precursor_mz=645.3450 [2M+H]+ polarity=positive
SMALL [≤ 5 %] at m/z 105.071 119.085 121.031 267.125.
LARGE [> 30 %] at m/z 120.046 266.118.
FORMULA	C20H22N2O2
RDBE	11
SMILES	Cc1ccc(CCC(=O)Nc2ccc(C(=O)NC3CC3)cc2)cc1
NAME	N-cyclopropyl-4-[3-(4-methylphenyl)propanamido]benzamide
INSTRUMENT	Bruker timsTOF Pro 2
COLLISION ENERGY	60 eV
CCS	250.5
